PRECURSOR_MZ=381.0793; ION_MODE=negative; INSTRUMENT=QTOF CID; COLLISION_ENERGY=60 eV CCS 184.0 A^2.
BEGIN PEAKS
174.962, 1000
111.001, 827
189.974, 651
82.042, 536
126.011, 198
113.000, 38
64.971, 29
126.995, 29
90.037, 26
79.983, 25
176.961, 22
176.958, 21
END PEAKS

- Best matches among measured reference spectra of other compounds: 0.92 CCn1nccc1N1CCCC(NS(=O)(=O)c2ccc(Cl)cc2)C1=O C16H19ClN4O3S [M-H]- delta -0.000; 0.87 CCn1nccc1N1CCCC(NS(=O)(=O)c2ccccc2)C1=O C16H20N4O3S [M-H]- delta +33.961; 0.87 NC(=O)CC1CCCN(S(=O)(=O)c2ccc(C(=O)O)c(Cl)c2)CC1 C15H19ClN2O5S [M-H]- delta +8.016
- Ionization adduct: [M-H]-
- Possible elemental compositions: C16H19ClN4O3S (-0.2 ppm), C13H20Cl2F4N2O2 (+7.3 ppm), C13H14F4N4O5 (-9.0 ppm), C10H16F5N4O4P (+9.5 ppm), C14H20FO9P (+9.6 ppm); 183 CHNOPSFCl formulas within 10 ppm
- what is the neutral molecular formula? C16H19ClN4O3S
- Anyone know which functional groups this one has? lactam, sulfonamide, benzene ring, pyrazole, aryl chloride
- Inferred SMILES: CCn1nccc1N1CCCC(NS(=O)(=O)c2cccc(Cl)c2)C1=O
